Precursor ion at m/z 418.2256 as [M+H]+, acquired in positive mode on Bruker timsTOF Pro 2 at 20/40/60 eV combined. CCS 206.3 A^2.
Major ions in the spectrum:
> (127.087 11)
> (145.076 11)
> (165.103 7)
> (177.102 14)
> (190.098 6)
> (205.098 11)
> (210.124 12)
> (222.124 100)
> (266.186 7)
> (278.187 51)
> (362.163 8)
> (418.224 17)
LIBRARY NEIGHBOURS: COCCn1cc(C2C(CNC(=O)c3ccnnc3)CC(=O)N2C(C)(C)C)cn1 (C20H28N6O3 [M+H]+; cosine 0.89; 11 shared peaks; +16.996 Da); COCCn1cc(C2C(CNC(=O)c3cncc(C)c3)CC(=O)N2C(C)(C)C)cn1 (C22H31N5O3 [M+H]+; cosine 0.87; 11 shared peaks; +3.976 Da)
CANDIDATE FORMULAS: C21H28FN5O3 (+1.7 ppm), C20H33ClFN3O3 (-2.7 ppm), C24H27N5O2 (+4.4 ppm); 83 CHNOPSFCl formulas within 10 ppm
FORMULA: C21H28FN5O3
FRAGMENTS: 278.187 C15H24N3O2+, 222.124 C11H16N3O2+, 210.124 C10H16N3O2+, 205.098 C11H13N2O2+, 177.102 C10H13N2O+
SMILES: c1cncc(F)c1C(=O)NCC1CC(=O)N(C(C)(C)C)C1c1cnn(CCOC)c1
